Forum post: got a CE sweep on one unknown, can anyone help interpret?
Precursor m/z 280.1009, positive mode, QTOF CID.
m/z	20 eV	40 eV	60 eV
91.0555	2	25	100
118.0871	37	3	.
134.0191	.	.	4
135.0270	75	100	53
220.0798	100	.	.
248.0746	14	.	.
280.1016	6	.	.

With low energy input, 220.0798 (C12H14NOS+) is the prominent product ion; with high energy input, 91.0555 (C7H7+) is.
- Which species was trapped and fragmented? [M+H]+
- Assign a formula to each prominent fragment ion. 248.0746 C13H14NO2S+; 220.0798 C12H14NOS+; 135.0270 C8H7S+; 118.0871 C5H12NO2+; 91.0555 C7H7+
- Write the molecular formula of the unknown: C14H17NO3S
- In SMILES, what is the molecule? COC(=O)C(C)(C)NC(=O)C1Cc2ccccc2S1
